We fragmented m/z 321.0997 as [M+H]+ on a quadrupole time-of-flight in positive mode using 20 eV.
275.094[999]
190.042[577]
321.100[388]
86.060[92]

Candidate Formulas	C11H22F2O4S2 (-1.0 ppm), C14H13FN4O4 (+1.1 ppm), C9H22ClN2O6P (+6.3 ppm); 73 CHNOPSFCl formulas within 10 ppm
Formula	C14H13FN4O4
Precursor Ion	C14H14FN4O4+
Fragments	275.094 C13H12FN4O2+; 190.042 C9H5FN3O+; 86.060 C4H8NO+
Groups	carboxylic acid; amide; benzene ring; morpholine; aryl fluoride
Smiles	O=C(O)C1CN(C(=O)c2cnn(-c3ccc(F)cc3)n2)CCO1
